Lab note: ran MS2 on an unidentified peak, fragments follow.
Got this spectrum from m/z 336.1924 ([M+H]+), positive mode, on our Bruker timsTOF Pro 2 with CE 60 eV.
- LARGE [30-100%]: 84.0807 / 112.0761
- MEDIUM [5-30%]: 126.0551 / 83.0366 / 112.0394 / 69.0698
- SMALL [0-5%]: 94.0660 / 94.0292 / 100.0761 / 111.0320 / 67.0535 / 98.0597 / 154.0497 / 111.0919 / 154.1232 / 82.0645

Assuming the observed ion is [M+H]+, M is 336.1924 - 1.0073 = 335.1851 Da.
Elemental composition C17H25N3O4 (+1.8 ppm, RDBE 7), picked from 27 formulas within 10 ppm.
Subformula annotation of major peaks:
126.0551 C6H8NO2+, loss of C11H18N2O2
112.0761 C6H10NO+, loss of C11H16N2O3
112.0394 C5H6NO2+, loss of C12H20N2O2
94.0660 C6H8N+, loss of C11H18N2O4
94.0292 C5H4NO+, loss of C12H22N2O3
84.0807 C5H10N+, loss of C12H16N2O4; tetrahydropyridinium (piperidine type)
83.0366 C4H5NO+, loss of C13H21N2O3
69.0698 C5H9+, loss of C12H17N3O4
The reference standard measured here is N-(cyclopropylmethyl)-1-[3-(3-methoxy-1,2-oxazol-5-yl)propanoyl]piperidine-3-carboxamide, C17H25N3O4, COc1cc(CCC(=O)N2CCCC(C(=O)NCC3CC3)C2)on1.
